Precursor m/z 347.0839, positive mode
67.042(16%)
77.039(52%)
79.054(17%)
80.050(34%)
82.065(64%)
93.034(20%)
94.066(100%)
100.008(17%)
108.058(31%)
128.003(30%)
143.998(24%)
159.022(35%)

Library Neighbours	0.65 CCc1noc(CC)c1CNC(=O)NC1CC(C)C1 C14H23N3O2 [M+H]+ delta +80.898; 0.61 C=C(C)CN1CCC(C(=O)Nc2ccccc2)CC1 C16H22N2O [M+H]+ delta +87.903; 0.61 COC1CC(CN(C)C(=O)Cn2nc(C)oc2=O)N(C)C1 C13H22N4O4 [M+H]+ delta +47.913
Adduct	[M+H]+
Formula	C14H19ClN2O4S
Precursor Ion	C14H20ClN2O4S+
Diagnostic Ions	77.039 = phenyl
Rdbe	6
Groups	methoxy; secondary amine; sulfonamide; benzene ring; pyrrolidine; aryl chloride
Smiles	COc1cc(Cl)c(S(=O)(=O)N2CC3CNCC3C2)cc1OC
Name	(3aR,6aS)-2-(2-chloro-4,5-dimethoxybenzenesulfonyl)-octahydropyrrolo[3,4-c]pyrrole
Instrument	Bruker timsTOF Pro 2
Collision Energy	60 eV
Ccs	178.5
